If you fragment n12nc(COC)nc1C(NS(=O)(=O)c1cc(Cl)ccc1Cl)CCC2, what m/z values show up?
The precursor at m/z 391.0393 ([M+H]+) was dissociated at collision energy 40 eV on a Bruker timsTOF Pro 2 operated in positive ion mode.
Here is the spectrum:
m/e:
134.0725 136.0878 149.0830 150.0909 166.0983 192.0327 258.0669 259.0744 260.0718 323.0371
RelativeIntensity:
5 11 11 29 20 8 9 14 7 100
ion:
- [C7H10N3+] [C7H9N4+] - [C8H12N3O+] - - - - [C13H12ClN4O2S+]
